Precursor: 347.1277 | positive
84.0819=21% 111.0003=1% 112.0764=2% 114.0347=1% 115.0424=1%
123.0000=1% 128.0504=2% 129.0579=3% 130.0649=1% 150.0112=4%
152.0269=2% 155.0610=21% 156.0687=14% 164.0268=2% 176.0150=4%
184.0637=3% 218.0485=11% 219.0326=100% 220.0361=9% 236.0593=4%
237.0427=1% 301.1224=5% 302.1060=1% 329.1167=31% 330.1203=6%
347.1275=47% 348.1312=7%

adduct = [M+H]+
candidate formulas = C17H19ClN4O2 (+2.2 ppm), C13H17F3N6S (+4.8 ppm), C11H26N2O6S2 (-8.1 ppm); 87 CHNOPSFCl formulas within 10 ppm
formula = C17H19ClN4O2
fragments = 329.1167 C17H18ClN4O+; 219.0326 C11H8ClN2O+; 155.0610 C10H7N2+
smiles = Cc1cc(C(=O)NC2CCCCNC2=O)nn1-c1ccccc1Cl
instrument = Bruker timsTOF Pro 2
collision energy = 20/40/60 eV combined
ccs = 255.0
